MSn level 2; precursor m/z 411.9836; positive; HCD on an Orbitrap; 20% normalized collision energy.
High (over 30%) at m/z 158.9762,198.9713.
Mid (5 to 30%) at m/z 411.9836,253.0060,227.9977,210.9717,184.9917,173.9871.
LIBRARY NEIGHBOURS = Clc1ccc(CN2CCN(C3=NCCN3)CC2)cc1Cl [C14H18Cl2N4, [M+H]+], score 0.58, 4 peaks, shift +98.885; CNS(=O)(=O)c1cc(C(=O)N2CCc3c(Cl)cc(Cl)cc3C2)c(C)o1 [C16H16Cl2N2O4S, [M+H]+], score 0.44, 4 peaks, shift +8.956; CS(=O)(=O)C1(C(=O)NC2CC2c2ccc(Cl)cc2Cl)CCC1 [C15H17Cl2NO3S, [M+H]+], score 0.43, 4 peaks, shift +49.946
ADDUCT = [M+H]+
FORMULA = C19H13Cl4NO
SMILES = O=C1C(=Cc2ccc(Cl)c(Cl)c2)CNCC1=Cc1ccc(Cl)c(Cl)c1
